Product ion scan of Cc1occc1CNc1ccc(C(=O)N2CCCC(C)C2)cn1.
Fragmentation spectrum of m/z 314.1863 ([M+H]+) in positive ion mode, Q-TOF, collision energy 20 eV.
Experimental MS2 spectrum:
MZ, relative abundance
95.049, 132
220.145, 212
232.145, 999
296.175, 22
314.187, 497
Ion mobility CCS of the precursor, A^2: 181.8
